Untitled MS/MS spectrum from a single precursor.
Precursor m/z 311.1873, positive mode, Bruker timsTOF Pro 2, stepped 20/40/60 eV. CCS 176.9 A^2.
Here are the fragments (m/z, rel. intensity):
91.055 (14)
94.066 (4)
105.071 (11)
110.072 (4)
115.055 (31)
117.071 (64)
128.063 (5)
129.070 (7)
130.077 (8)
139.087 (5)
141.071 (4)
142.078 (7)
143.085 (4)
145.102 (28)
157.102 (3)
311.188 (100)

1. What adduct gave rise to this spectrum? [M+H]+
2. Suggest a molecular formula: C18H22N4O
3. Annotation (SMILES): Cc1ccccc1C1(CNC(=O)Cn2cc(C3CC3)nn2)CC1
